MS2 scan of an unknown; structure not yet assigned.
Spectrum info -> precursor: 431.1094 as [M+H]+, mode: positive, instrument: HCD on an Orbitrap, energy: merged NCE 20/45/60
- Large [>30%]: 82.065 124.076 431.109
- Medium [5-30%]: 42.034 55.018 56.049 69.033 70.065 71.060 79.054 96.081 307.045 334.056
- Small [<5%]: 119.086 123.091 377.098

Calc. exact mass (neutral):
430.1008
Which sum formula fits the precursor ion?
C21H18ClF2N4O2+
Fragment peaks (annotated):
334.056 C16H11ClF2N3O+, 124.076 C7H10NO+, 96.081 C6H10N+, 82.065 C5H8N+, 70.065 C4H8N+, 69.033 C4H5O+, 56.049 C3H6N+, 42.034 C2H4N+
How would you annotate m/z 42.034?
C2H4N+
Precursor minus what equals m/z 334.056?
C5H7NO
Molecular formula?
C21H17ClF2N4O2
Number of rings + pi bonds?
14
Groups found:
amide; phenol; aniline nitrogen; benzene ring; piperazine; pyrimidine; aryl fluoride
Structure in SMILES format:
C=CC(=O)N1CCN(c2ncnc3c(F)c(-c4c(O)cccc4F)c(Cl)cc23)CC1
